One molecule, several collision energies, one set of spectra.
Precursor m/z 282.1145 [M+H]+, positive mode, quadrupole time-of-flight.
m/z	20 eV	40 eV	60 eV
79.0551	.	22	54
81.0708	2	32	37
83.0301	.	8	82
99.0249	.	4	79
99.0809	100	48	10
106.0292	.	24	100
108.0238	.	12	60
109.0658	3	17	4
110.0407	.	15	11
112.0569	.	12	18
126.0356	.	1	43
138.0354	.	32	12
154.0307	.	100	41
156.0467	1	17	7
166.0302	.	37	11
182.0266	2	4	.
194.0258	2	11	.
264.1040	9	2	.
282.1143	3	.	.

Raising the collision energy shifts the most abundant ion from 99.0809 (C6H11O+) to 106.0292 (C6H4NO+).
{"formula": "C14H16FNO4", "smiles": "CC1CC(C)C(C(=O)Nc2cc(C(=O)O)ccc2F)O1"}
